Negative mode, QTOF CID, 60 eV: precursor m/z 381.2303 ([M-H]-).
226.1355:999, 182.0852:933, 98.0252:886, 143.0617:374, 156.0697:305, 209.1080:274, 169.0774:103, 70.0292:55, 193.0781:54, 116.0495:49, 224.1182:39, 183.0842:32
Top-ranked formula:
C22H30N4O2
What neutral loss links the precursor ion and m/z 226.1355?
C8H13NO2
IHD?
10
Annotated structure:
CCN(CC)C(=O)CCC(=O)N1CCCCC1c1nc(-c2ccccc2)c[nH]1
What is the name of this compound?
N,N-diethyl-4-oxo-4-[2-(4-phenyl-1H-imidazol-2-yl)piperidin-1-yl]butanamide
